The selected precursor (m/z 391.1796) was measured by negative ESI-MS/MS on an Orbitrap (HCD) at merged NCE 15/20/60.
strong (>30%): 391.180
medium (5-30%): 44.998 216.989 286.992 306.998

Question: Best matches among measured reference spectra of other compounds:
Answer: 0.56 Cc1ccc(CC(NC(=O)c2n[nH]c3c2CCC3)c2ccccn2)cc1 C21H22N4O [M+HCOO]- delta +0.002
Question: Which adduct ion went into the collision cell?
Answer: [M+Cl]-
Question: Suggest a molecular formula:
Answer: C21H28N2O3
Question: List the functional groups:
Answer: amide, benzene ring
Question: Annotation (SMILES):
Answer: N(C(=O)C1CC12CCOc1ccccc12)C1(C(N)=O)CCC(C)(C)CC1
